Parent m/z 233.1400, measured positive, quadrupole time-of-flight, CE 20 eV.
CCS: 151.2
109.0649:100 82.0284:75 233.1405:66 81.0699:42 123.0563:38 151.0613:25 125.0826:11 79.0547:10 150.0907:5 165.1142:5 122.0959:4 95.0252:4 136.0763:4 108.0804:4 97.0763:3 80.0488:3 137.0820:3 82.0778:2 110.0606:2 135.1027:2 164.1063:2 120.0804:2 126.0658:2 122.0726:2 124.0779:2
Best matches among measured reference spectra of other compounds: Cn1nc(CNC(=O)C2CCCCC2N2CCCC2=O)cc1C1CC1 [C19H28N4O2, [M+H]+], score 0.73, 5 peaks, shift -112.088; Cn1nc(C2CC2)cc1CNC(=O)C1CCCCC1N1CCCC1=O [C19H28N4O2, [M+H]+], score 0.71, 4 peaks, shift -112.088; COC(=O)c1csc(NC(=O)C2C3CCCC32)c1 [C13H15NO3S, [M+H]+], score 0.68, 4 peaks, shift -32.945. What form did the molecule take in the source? [M+H-H2O]+. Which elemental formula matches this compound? C12H18N4O2. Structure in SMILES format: CC(O)(CC(=O)N1CC(n2ccnn2)C1)C1CC1.
